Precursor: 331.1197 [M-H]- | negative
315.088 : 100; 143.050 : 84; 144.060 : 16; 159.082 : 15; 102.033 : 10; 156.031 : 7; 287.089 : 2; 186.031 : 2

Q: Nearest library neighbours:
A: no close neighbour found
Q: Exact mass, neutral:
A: 332.1273
Q: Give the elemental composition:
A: C19H16N4O2
Q: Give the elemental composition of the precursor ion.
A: C19H15N4O2-
Q: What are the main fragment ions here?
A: 315.088 C18H11N4O2-
Q: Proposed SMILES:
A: CC(C)c1ccc(-c2nn3c(=O)[nH]c4ccccc4c3nc2=O)cc1
Q: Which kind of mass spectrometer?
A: Bruker timsTOF Pro 2
Q: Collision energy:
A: 60 eV
Q: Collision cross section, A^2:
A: 184.0
